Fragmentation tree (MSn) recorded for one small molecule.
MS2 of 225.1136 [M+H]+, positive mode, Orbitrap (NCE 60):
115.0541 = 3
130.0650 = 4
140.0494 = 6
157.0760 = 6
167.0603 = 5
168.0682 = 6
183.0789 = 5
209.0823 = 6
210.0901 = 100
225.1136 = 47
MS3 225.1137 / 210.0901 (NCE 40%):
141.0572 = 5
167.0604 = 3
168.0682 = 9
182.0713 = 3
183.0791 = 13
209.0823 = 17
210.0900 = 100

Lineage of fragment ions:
C13H13N4+, minus CH3 gives C12H10N4+
{"formula": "C13H12N4", "class": "Imidazopyridines", "smiles": "Cn1c(N)nc2ncc(-c3ccccc3)cc21", "name": "PhIP"}
